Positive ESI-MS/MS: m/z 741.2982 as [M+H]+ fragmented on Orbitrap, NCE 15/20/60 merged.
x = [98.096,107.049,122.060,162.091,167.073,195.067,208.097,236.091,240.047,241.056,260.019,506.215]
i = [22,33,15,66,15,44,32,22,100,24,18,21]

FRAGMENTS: 236.091 C12H14NO4+; 208.097 C11H14NO3+; 162.091 C10H12NO+; 107.049 C7H7O+; 98.096 C6H12N+
FORMULA: C37H48N4O8S2
GROUPS: carboxylic acid; amide; phenol; aniline nitrogen; sulfonamide; thioether; benzene ring
SMILES: CCCCC1(CCCC)CN(c2ccccc2)c2cc(SC)c(OCC(=O)NC(C(=O)NC(CC)C(=O)O)c3ccc(O)cc3)cc2S(=O)(=O)N1
NAME: Odevixibat
